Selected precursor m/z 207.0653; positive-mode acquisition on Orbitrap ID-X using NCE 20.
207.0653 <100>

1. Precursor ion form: [M+H]+
2. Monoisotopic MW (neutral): 206.0579
3. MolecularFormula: C11H10O4
